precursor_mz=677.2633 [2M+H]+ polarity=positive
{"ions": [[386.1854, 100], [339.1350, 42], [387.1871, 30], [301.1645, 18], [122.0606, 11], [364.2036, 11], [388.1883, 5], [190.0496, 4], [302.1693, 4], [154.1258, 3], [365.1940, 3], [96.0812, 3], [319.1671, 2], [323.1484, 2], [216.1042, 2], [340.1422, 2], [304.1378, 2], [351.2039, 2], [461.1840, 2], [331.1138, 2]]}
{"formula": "C19H18N2O4", "name": "2-{[4-(2,5-dimethyl-1H-pyrrole-3-amido)naphthalen-1-yl]oxy}acetic acid", "smiles": "Cc1cc(C(=O)Nc2ccc(OCC(=O)O)c3ccccc23)c(C)[nH]1", "instrument": "Bruker timsTOF Pro 2", "collision_energy": "20/40/60 eV combined", "ccs": "252.8"}
